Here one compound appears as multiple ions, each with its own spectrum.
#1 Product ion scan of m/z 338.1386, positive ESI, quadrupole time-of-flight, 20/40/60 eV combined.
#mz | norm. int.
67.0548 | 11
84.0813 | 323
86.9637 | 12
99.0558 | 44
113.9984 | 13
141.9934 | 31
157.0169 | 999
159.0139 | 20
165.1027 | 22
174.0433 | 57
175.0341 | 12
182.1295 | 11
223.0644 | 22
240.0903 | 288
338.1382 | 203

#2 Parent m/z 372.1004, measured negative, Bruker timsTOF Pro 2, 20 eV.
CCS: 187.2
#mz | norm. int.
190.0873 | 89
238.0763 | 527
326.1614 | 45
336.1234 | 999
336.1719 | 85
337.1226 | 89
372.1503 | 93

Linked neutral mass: 337.1313 from 338.1386 as [M+H]+; 337.1310 from 372.1004 as [M+Cl]-
formula: C15H20ClN5O2
fragments: from the [M+H]+ precursor, 240.0903 C11H15ClN3O+, 174.0433 C6H9ClN3O+, 157.0169 C6H6ClN2O+, 99.0558 C4H7N2O+, 84.0813 C5H10N+
smiles: CCc1n[nH]c(C(=O)NC2CCCC2Oc2cnn(C)c2)c1Cl
